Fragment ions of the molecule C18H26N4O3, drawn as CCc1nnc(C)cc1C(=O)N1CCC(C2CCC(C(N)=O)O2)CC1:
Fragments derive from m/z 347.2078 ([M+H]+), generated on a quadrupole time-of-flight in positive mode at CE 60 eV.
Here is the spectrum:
77.0399 38 C6H5+
78.0483 5 C6H6+
79.0552 4 C6H7+
80.0510 9 C5H6N+
82.0658 4 C5H8N+
91.0553 27 C7H7+
93.0708 6 C7H9+
94.0662 7 C6H8N+
95.0616 8 C5H7N2+
96.0450 7 C5H6NO+
106.0659 4 C7H8N+
107.0616 6 C6H7N2+
108.0692 49 C6H8N2+
108.0821 11 C7H10N+
110.0608 7 C6H8NO+
121.0772 37 C7H9N2+
123.0926 100 C7H11N2+
149.0720 39 C8H9N2O+
151.0877 64 C8H11N2O+
167.0822 4 C8H11N2O2+
